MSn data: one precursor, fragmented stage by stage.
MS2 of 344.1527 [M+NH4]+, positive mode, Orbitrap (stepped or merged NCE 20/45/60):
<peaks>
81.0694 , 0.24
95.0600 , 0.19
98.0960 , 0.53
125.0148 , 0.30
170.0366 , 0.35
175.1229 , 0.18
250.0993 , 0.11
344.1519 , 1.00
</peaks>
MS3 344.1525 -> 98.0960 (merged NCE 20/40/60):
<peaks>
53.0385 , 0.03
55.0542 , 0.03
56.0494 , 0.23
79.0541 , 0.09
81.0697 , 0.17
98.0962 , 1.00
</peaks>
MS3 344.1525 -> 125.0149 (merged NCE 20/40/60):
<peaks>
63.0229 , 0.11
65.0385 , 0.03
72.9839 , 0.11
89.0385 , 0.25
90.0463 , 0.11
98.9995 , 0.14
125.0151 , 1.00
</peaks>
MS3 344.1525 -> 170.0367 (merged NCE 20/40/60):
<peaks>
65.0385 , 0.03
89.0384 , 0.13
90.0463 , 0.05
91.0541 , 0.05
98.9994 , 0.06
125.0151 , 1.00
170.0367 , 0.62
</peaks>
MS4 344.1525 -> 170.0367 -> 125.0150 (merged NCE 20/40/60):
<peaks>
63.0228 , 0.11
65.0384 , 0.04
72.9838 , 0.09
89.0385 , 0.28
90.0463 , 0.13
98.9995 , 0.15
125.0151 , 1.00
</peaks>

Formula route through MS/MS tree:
C17H22N5OS+ -(C11H10N4OS)-> C6H12N+
Which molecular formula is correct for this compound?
C17H18N4OS
Structure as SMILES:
N#Cc1cccnc1N1CCC(CNC(=O)c2cccs2)CC1
